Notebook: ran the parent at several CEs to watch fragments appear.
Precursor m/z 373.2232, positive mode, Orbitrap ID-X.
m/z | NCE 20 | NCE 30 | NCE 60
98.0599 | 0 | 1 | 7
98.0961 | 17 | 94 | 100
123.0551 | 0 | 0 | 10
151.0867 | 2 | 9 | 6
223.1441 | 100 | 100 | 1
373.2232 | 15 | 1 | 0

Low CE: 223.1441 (C12H19N2O2+) most intense. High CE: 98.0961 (C6H12N+) most intense.
ADDUCT: [M+H]+
FRAGMENTS: 223.1441 C12H19N2O2+, 123.0551 C6H7N2O+, 98.0961 C6H12N+
FORMULA: C20H28N4O3
SMILES: CN1CC(C(=O)N2CCC(COc3cc(C4CCC4)ncn3)CC2)CC1=O
